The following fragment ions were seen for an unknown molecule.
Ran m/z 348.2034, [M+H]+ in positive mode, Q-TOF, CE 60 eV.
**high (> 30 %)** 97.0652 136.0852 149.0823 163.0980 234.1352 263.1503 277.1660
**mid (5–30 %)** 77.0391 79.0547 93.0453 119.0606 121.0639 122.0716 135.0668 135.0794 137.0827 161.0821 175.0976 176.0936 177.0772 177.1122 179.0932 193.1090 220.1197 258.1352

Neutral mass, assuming [M+H]+: 348.2034 - 1.0073 = 347.1961 Da.
Only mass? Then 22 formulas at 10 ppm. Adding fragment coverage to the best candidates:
C17H25N5O3 +1.1 ppm, 100%
C15H27F2N5S +1.7 ppm, 80%
C11H26N9O2P +4.1 ppm, 95%
C16H29NO7 +5.0 ppm, 85%
C17H30FNO3S +8.9 ppm, 89%
Formula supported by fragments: C17H25N5O3, +1.1 ppm, RDBE 8.
Explained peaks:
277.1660 C14H21N4O2+, loss of C3H5NO
263.1503 C13H19N4O2+, loss of C4H7NO
234.1352 C11H16N5O+, loss of C6H10O2
163.0980 C8H11N4+, loss of C9H15NO3
149.0823 C7H9N4+, loss of C10H17NO3
Conclusion: 4-(6-{1,8-dioxa-4-azaspiro[5.5]undecan-4-yl}pyrimidin-4-yl)-1-methylpiperazin-2-one, C17H25N5O3, CN1CCN(c2cc(N3CCOC4(CCCOC4)C3)ncn2)CC1=O.
